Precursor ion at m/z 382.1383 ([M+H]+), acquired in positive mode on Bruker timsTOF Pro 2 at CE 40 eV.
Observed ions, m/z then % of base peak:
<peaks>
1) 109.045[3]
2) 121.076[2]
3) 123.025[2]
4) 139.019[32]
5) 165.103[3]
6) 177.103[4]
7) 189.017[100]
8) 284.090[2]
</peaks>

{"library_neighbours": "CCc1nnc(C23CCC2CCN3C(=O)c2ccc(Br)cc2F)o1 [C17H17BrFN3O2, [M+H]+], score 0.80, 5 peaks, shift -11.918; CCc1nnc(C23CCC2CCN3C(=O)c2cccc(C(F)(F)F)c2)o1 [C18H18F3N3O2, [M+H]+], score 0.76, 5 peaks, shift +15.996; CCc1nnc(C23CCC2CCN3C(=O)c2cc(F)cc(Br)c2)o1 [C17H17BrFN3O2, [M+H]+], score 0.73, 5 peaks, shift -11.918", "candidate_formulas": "C18H18F3N3O3 (+2.6 ppm), C11H26F2N3O5PS (+3.0 ppm), C14H22F6NO2P (+4.7 ppm); 115 CHNOPSFCl formulas within 10 ppm", "formula": "C18H18F3N3O3", "precursor_ion": "C18H19F3N3O3+", "groups": "amide, benzene ring, pyrrolidine, aryl fluoride", "smiles": "CCc1nnc(C23CCC2CCN3C(=O)c2ccc(OC(F)F)cc2F)o1"}
